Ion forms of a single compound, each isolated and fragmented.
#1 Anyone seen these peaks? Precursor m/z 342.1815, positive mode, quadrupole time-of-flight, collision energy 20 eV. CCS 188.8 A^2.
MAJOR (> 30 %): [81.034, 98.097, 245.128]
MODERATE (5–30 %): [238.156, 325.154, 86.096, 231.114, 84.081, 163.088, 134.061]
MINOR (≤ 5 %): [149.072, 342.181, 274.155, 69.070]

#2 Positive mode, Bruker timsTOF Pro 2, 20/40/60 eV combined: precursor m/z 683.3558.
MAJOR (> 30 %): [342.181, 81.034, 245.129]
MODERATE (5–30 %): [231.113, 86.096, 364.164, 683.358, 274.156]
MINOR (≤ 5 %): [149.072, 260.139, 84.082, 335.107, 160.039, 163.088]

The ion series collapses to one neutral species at 341.1742 from 342.1815 as [M+H]+; 341.1743 from 683.3558 as [2M+H]+.
What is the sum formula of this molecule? C19H23N3O3. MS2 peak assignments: from the [2M+H]+ precursor, 342.181 C19H24N3O3+; 245.129 C14H17N2O2+; 231.113 C13H15N2O2+; 86.096 C5H12N+; 81.034 C5H5O+. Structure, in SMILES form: C1CCC1CNC(=O)NCc1cccc(C(=O)NCc2ccco2)c1.
